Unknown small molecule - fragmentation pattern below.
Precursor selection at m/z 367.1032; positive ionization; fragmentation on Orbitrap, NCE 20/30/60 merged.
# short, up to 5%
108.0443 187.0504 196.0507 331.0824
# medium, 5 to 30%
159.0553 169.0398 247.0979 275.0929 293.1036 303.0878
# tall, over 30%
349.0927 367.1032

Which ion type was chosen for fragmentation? [M+H]+. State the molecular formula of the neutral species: C18H14N4O5. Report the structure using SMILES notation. O=C(O)c1cccc(Nc2nccc(Nc3ccc(O)c(C(=O)O)c3)n2)c1.
